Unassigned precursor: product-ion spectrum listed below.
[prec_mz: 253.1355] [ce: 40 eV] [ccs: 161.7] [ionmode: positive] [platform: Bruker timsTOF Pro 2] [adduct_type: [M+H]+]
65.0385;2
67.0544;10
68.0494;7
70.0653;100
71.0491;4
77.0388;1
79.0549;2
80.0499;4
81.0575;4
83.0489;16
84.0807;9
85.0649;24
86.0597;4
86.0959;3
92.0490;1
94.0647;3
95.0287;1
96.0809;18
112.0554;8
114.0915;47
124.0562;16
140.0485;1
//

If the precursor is [M+H]+, then M = 253.1355 - 1.0073 = 252.1282 Da.
Mass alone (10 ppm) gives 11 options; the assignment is C13H17FN2O2, error +3.2 ppm, RDBE 6.
Subformula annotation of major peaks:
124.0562 C7H7FN+, loss of C6H11NO2
114.0915 C6H12NO+, loss of C7H6FNO
112.0554 C6H7FN+, loss of C7H11NO2
96.0809 C6H10N+, loss of C7H8FNO2
85.0649 C5H9O+, loss of C8H9FN2O
84.0807 C5H10N+, loss of C8H8FNO2
83.0489 C5H7O+, loss of C8H11FN2O
70.0653 C4H8N+, loss of C9H10FNO2
67.0544 C5H7+, loss of C8H11FN2O2
Structural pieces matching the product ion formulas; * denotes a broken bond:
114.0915 *CNCC1CCCO1
112.0554 *Nc1ccc(F)cc1
85.0649 *CC1CCCO1
83.0489 *CC1CCCO1
Conclusion: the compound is O=C(CNCC1CCCO1)Nc1ccc(F)cc1, formula C13H17FN2O2.
